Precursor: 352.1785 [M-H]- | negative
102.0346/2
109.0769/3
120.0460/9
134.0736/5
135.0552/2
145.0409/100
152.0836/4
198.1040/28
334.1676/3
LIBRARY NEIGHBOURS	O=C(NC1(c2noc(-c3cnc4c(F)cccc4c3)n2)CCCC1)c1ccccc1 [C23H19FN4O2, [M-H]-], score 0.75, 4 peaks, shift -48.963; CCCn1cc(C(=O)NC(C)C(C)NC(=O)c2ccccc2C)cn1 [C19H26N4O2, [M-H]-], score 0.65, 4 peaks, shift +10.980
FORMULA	C19H23N5O2
FRAGMENTS	198.1040 C12H12N3-; 152.0836 C7H10N3O-; 120.0460 C7H6NO-; 109.0769 C6H9N2-
SMILES	CCC(C)(NC(=O)c1ccccc1)c1noc(-c2cc(C(C)C)[nH]n2)n1
INSTRUMENT	Bruker timsTOF Pro 2
COLLISION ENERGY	40 eV
CCS	195.2
